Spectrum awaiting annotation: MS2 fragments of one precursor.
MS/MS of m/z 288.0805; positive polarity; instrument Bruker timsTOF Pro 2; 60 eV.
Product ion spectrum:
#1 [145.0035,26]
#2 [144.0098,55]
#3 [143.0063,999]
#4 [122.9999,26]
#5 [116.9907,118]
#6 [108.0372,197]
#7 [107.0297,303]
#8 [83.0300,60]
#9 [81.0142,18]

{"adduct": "[M+H]+", "formula": "C13H15ClFNO3", "smiles": "COC(=O)C1CN(Cc2ccc(Cl)cc2F)CCO1"}
